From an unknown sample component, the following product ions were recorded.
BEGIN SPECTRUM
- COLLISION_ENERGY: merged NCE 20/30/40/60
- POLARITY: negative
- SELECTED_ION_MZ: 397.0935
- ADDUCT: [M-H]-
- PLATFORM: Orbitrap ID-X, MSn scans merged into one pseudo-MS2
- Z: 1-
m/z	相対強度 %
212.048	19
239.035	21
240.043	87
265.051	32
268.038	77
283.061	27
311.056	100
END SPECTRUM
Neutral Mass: 398.1002
Precursor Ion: C21H17O8-
Fragments: 311.056 C17H11O6-; 268.038 C15H8O5-; 240.043 C14H8O4-
Formula: C21H18O8
Rdbe: 13
Class: Benzenoids > Naphthacenes
Np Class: Polyketides; Polycyclic aromatic polyketides; Anthracyclines
Groups: ketone; phenol; alcohol; methoxy; benzene ring
Smiles: COc1cccc2c1C(=O)c1c(O)c3c(c(O)c1C2=O)CC(O)(C(C)=O)CC3O
Name: Daunomycinone
Main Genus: Streptomyces
